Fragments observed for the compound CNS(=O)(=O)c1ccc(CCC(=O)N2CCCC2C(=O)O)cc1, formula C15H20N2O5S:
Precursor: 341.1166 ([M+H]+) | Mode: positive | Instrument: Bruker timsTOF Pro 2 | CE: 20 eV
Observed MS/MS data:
70.0661  13 C4H8N+, 116.0713  38 C5H10NO2+, 133.0654  3 C9H9O+, 198.0591  3 C9H12NO2S+, 282.0807  2 C13H16NO4S+, 295.1119  100 C14H19N2O3S+, 323.1061  6 C15H19N2O4S+, 341.1175  37 C15H21N2O5S+
